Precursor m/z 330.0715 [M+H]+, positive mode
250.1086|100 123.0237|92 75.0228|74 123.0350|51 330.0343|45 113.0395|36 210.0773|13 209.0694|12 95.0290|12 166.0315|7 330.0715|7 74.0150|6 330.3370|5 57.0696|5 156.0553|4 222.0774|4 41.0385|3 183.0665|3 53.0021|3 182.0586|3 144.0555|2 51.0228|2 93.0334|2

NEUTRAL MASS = 329.0634
FORMULA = C16H12FN3O2S
SMILES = CSc1ccccc1-c1nnc(NC(=O)c2ccc(F)cc2)o1
INSTRUMENT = Orbitrap ID-X, MSn scans merged into one pseudo-MS2
COLLISION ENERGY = stepped or merged NCE 20/40/45/60
